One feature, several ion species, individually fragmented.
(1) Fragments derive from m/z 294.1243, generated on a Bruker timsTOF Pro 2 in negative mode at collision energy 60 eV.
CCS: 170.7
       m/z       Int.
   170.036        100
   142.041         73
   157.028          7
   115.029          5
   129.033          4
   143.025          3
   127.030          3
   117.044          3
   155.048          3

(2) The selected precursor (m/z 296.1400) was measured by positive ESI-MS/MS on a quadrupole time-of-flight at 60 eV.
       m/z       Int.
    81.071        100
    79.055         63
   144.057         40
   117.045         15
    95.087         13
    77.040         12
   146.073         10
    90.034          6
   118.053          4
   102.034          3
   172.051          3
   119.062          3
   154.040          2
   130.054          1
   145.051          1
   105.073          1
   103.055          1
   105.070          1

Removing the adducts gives 295.1316 from 294.1243 as [M-H]-; 295.1327 from 296.1400 as [M+H]+.
{"formula": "C17H17N3O2", "fragments": "from the [M+H]+ precursor, 144.057 C8H6N3+; 117.045 C7H5N2+; 95.087 C7H11+; 81.071 C6H9+; 79.055 C6H7+", "smiles": "N#Cc1ccc2c(c1)N(C(=O)CC1CCC3CC13)CC(=O)N2"}
